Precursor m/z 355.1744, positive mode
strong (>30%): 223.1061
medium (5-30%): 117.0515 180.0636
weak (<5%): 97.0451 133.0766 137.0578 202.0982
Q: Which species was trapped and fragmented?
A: [M+H]+
Q: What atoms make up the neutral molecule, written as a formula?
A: C17H21F3N4O
Q: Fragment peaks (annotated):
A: 223.1061 C9H14F3N2O+, 202.0982 C11H12N3O+, 180.0636 C7H9F3NO+, 137.0578 C6H8F3+, 117.0515 C6H7F2+
Q: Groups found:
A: urea; benzene ring; piperidine; imidazole; trifluoromethyl
Q: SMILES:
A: Cc1nc2ccccc2n1CCNC(=O)N1CCCC(C(F)(F)F)C1
Q: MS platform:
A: Bruker timsTOF Pro 2
Q: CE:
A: 40 eV
Q: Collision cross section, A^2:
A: 172.8
